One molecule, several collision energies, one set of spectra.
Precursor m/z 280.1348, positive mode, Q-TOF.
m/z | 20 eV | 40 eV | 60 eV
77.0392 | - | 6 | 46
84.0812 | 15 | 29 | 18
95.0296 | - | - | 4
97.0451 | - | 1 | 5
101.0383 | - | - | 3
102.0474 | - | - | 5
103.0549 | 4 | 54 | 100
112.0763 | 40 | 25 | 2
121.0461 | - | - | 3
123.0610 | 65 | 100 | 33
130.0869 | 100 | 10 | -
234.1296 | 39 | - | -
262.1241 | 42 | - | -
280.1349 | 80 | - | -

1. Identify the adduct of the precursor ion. [M+H]+
2. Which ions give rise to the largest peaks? 262.1241 C15H17FNO2+; 234.1296 C14H17FNO+; 130.0869 C6H12NO2+; 123.0610 C8H8F+; 112.0763 C6H10NO+; 84.0812 C5H10N+
3. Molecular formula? C15H18FNO3
4. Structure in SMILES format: CC(C(=O)N1CCCC(C(=O)O)C1)c1cccc(F)c1
